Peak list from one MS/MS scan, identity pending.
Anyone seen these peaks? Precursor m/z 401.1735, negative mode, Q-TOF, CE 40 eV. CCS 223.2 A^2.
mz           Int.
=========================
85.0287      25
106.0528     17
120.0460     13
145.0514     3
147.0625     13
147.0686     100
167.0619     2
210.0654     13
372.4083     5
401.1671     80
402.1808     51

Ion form [M-H]-; neutral M computed as 401.1735 + 1.0073 = 402.1808.
115 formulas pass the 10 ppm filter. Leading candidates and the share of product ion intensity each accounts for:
C19H31FN2O2S2 -0.8 ppm, 77%
C22H22N6O2 +0.9 ppm, 77%
C19H23FN6O3 -2.0 ppm, 77%
Coverage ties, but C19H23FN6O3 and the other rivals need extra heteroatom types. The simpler C22H22N6O2 is right (+0.9 ppm; RDBE 15).
Assign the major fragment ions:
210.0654 C12H8N3O-, loss of C10H13N3O
120.0460 C7H6NO-, loss of C15H15N5O
106.0528 C6H6N2-, loss of C16H15N4O2
85.0287 C4H5O2-, loss of C18H16N6
Assigned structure Cc1nc2ccc(NC(=O)C3CCOC3c3cnn(Cc4ccccc4)c3)cn2n1; molecular formula C22H22N6O2.
